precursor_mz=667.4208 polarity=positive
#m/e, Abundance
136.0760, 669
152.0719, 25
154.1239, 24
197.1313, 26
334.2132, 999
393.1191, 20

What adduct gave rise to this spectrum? [2M+H]+. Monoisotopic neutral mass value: 333.2052. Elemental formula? C18H27N3O3. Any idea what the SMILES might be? CCc1c(C(=O)N2CCC(C3CCC(C(N)=O)O3)CC2)ccn1C. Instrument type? Bruker timsTOF Pro 2. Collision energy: stepped 20/40/60 eV. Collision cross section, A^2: 243.4.
